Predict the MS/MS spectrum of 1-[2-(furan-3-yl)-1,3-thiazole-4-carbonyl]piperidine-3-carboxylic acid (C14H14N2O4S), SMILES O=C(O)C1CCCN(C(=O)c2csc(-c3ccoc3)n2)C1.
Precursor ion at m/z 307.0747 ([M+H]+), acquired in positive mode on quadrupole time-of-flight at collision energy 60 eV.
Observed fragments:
78.034 5
84.975 9
94.995 16
98.990 8
106.029 100
118.029 16
122.006 31
122.990 9
150.001 81
177.996 67
